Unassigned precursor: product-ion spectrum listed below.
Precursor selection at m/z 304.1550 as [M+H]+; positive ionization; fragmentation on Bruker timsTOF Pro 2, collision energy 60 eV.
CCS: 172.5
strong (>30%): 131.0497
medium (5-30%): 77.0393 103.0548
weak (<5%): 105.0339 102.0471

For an [M+H]+ ion, the uncharged species has mass 304.1550 - 1.0073 = 303.1477 Da.
Accurate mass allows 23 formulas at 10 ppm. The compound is C17H21NO4 (+2.2 ppm, 8 rings plus double bonds).
Formulas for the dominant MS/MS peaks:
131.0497 C9H7O+, loss of C8H15NO3
105.0339 C7H5O+, loss of C10H17NO3
103.0548 C8H7+, loss of C9H15NO4
102.0471 C8H6+, loss of C9H16NO4
77.0393 C6H5+, loss of C11H17NO4; phenyl
Which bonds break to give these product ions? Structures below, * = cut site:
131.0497 *Cc1cc2ccccc2o1
So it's O=C(O)C(CNCc1cc2ccccc2o1)C1CCOCC1, which fits C17H21NO4.
Some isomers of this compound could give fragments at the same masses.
